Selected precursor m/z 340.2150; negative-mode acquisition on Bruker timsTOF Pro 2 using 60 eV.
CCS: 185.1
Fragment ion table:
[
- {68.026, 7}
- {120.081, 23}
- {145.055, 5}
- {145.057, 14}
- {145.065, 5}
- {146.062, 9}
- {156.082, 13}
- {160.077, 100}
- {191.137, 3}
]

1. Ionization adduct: [M-H]-
2. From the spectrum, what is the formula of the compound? C19H27N5O
3. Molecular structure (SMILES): Cc1cccc(C)c1NC(=O)C(C)N1CCC(Cn2ccnn2)CC1
